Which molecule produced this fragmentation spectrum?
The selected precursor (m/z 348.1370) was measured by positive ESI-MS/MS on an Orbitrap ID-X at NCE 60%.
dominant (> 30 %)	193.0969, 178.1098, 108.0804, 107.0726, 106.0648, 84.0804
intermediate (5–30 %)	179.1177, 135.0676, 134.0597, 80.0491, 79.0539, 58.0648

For [M+H]+ the neutral molecule weighs 348.1370 - 1.0073 = 347.1297.
At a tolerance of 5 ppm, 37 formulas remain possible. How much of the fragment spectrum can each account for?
C14H19F2N3O5 +1.3 ppm, 100%
C17H21N3O3S -1.8 ppm, 100%
C10H21N9OS2 -3.8 ppm, 100%
C17H18FN3O4 +4.6 ppm, 100%
Both C17H21N3O3S and C14H19F2N3O5 account for the product ions equally. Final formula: C17H21N3O3S (-1.8 ppm, RDBE 9).
Fragment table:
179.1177 C10H15N2O+, loss of C7H7NO2S
178.1098 C10H14N2O+, loss of C7H8NO2S
135.0676 C8H9NO+, loss of C9H13N2O2S
108.0804 C7H10N+, loss of C10H12N2O3S
107.0726 C7H9N+, loss of C10H13N2O3S
106.0648 C7H8N+, loss of C10H14N2O3S
84.0804 C5H10N+, loss of C12H12N2O3S
Suggested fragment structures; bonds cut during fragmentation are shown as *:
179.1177 *c1cc2n(c1)CCCN(CC)C2=O
178.1098 *c1cc2n(c1)CCCN(CC)C2=O
108.0804 *Nc1cccc(C)c1
107.0726 *Nc1cccc(C)c1
Structure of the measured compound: 2-ETHYL-N-(3-METHYLPHENYL)-1-OXO-1H,2H,3H,4H,5H-PYRROLO[1,2-A][1,4]DIAZEPINE-8-SULFONAMIDE, C17H21N3O3S, CCN1CCCn2cc(S(=O)(=O)Nc3cccc(C)c3)cc2C1=O.
